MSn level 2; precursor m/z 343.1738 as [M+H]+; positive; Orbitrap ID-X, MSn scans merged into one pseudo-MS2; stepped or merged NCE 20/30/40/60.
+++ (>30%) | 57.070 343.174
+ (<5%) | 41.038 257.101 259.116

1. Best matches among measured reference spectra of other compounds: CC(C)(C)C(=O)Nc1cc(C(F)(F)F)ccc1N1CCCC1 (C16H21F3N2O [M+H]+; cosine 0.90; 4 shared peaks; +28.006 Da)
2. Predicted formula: C16H21F3N4O
3. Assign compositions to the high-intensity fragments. 259.116 C11H14F3N4+, 57.070 C4H9+
4. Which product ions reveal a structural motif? 57.070 = butyl cation
5. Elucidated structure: CC(C)(C)C(=O)N1CC2CN(c3nccc(C(F)(F)F)n3)CC2C1
